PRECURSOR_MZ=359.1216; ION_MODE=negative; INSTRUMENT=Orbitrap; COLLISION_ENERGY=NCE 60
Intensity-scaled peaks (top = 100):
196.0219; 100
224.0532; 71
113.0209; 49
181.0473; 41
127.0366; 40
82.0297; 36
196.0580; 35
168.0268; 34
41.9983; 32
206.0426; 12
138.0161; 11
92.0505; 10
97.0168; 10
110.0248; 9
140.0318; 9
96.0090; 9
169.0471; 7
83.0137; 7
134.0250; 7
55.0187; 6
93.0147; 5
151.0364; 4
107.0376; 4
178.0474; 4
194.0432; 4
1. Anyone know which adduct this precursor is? [M-H]-
2. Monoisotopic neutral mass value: 360.1285
3. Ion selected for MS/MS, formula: C19H17F2N2O3-
4. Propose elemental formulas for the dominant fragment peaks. 224.0532 C11H8F2NO2-, 181.0473 C10H7F2O-, 113.0209 C6H3F2-
5. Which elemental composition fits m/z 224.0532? C11H8F2NO2-
6. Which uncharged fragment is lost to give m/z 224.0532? C8H9NO
7. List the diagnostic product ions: 41.9983 = cyanate
8. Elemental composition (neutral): C19H18F2N2O3
9. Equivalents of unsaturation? 11
10. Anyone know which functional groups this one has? amide, lactam, methoxy, benzene ring, aryl fluoride
11. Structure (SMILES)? COc1ccc(N2CC(C(=O)NCc3cc(F)cc(F)c3)CC2=O)cc1
